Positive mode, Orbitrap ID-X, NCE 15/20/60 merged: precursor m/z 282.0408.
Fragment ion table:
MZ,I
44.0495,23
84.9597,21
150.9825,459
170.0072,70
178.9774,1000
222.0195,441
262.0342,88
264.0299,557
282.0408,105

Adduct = [M+H]+
Formula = C10H10F3NO3S
Smiles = CN(CCC(=O)O)C(=O)c1ccsc1C(F)(F)F
